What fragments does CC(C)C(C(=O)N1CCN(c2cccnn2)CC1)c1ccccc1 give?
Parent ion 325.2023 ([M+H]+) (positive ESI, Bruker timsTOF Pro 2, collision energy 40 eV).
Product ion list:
strong (>30%): 91.055 165.114
medium (5-30%): 105.071 122.072 133.102 148.088 149.095
weak (<5%): 83.062 136.087
Ion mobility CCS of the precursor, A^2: 174.0
